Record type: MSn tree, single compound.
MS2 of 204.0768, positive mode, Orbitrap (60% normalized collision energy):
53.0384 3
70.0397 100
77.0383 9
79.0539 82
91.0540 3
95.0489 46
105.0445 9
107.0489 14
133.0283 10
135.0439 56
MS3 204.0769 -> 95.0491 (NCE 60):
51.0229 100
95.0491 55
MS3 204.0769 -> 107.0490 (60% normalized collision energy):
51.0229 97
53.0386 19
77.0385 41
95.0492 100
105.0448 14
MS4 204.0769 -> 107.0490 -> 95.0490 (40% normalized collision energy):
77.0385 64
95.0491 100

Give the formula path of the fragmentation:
C10H10N3O2+ -(C4H3N3O)-> C6H7O+
C10H10N3O2+ -(C3H3N3O)-> C7H7O+ -(C)-> C6H7O+
ADDUCT	[M+H]+
FORMULA	C10H9N3O2
SMILES	O=C(O)c1ccccc1Cn1cncn1
